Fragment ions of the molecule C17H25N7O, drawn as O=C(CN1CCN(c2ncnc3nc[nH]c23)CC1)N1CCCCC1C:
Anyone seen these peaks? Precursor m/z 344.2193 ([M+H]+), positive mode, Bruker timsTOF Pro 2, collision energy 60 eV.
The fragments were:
{188.0937, 100} / {162.0780, 69} / {119.0357, 32} / {135.0669, 15} / {136.0629, 13} / {82.0655, 9} / {160.0624, 9} / {173.0701, 5} / {121.0513, 5} / {186.0787, 5} / {148.0618, 4} / {94.0404, 4}
